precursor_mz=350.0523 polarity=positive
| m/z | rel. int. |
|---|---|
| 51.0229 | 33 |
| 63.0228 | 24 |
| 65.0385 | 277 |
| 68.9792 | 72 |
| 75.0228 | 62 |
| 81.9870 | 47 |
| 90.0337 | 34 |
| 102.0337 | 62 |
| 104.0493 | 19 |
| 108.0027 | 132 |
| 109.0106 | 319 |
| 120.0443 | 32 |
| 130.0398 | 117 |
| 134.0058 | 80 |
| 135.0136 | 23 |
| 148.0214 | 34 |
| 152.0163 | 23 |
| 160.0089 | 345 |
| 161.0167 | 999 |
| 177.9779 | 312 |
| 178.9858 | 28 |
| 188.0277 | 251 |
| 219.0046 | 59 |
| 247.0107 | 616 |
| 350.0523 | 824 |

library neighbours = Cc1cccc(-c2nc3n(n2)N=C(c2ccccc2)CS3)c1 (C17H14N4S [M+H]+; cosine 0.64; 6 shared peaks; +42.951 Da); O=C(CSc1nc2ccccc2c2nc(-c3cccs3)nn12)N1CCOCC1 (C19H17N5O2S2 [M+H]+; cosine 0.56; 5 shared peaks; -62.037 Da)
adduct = [M+H]+
formula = C17H11N5S2
groups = thioether; benzene ring; thiazole
smiles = c12ccccc1nc(-c1nnc3n1N=C(c1ccccc1)CS3)s2
instrument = Orbitrap ID-X, MSn scans merged into one pseudo-MS2
collision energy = stepped or merged NCE 20/30/40/60
